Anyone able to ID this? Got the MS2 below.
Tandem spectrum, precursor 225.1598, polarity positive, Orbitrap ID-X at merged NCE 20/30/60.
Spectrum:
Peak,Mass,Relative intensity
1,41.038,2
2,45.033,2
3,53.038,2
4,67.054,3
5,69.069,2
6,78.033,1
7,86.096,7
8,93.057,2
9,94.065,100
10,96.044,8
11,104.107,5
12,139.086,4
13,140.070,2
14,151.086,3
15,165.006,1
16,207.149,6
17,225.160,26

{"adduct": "[M+H]+", "formula": "C12H20N2O2", "smiles": "CC(C)C(CO)NC(=O)C(C)n1cccc1"}
